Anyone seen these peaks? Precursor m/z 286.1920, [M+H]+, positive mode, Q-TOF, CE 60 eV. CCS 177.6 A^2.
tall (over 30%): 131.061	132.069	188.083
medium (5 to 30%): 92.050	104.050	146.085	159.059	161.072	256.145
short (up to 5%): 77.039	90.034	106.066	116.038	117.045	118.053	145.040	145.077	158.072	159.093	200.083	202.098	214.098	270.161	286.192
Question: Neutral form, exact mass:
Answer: 285.1841
Question: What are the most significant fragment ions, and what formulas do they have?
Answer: 188.083 C10H10N3O+, 161.072 C9H9N2O+, 132.069 C8H8N2+, 131.061 C8H7N2+, 92.050 C6H6N+
Question: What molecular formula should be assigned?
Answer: C17H23N3O
Question: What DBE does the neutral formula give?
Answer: 8
Question: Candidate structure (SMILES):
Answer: O=C(c1ccc2c(c1)ncn2C)N1CCC(C)C(C)(C)C1
